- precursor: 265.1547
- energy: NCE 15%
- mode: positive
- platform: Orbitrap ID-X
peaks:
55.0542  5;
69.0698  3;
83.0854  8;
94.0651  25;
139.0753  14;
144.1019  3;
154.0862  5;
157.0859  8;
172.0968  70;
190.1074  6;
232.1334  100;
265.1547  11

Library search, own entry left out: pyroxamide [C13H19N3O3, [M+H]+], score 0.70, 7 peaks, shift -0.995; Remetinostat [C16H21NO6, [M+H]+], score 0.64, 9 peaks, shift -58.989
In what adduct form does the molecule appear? [M+H]+
What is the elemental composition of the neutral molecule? C14H20N2O3
Fragmentation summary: 232.1334 C14H18NO2+; 172.0968 C8H14NO3+; 157.0859 C8H13O3+; 139.0753 C8H11O2+; 94.0651 C6H8N+
NP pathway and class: Amino acids and Peptides / Small peptides / Dipeptides
Canonical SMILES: O=C(CCCCCCC(=O)Nc1ccccc1)NO
Putative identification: Vorinostat
